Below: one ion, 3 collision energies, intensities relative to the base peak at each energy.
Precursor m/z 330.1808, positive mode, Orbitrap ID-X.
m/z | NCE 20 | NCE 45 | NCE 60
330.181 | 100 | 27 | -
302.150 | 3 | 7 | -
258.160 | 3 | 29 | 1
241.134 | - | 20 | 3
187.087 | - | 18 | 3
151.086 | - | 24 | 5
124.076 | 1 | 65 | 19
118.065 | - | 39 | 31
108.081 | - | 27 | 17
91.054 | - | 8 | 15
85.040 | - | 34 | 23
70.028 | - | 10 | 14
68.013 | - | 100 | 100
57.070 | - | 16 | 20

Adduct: [M+H]+
Fragments: 258.160 C15H20N3O+; 241.134 C15H17N2O+; 187.087 C11H11N2O+; 151.086 C8H11N2O+; 91.054 C7H7+; 57.070 C4H9+
Formula: C18H23N3O3
Smiles: CCCCNc1cc(=O)n(-c2ccccc2C)nc1C(=O)OCC
